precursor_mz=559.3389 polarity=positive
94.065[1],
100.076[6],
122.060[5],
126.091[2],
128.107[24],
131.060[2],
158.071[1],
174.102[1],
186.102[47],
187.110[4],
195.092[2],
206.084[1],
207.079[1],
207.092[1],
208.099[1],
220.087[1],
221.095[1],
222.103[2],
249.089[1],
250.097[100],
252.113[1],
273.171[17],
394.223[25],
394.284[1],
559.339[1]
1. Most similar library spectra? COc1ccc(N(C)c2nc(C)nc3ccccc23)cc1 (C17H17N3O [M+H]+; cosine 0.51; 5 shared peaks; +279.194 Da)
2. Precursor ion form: [M+H]+
3. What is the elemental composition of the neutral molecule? C32H42N6O3
4. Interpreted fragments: 394.223 C22H28N5O2+; 273.171 C15H21N4O+; 250.097 C15H12N3O+; 128.107 C7H14NO+; 100.076 C5H10NO+
5. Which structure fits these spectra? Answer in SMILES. Cc1ccc(CCCO)c(NCc2ccc3nc(NCCCN4CCOCC4)n(Cc4nc(C)ccc4O)c3c2)c1
6. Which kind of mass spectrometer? Orbitrap ID-X, MSn scans merged into one pseudo-MS2
7. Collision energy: stepped or merged NCE 15/20/40/60
